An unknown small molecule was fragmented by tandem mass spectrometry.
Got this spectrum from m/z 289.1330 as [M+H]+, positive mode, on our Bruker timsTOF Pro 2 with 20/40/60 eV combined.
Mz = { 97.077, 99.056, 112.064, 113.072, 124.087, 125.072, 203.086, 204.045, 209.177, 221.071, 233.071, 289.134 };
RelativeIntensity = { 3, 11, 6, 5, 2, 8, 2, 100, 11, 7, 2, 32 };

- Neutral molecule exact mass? 288.1256
- Looking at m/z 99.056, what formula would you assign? C4H7N2O+
- Formula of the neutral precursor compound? C11H20N4O3S
- Degree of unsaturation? 4
- Output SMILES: C1CN(C2CN(S(=O)(=O)N3CCCC3C)C2)C(=O)N1
